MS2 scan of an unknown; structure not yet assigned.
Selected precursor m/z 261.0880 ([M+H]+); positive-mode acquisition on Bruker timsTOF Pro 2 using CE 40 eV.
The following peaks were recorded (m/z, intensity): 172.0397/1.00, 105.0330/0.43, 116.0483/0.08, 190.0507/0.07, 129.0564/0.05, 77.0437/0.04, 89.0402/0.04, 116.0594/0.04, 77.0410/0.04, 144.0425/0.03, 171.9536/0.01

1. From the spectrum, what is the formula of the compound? C13H12N2O4
2. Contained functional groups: carboxylic acid; amide; benzene ring
3. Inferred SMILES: CC(NC(=O)c1cc(-c2ccccc2)on1)C(=O)O
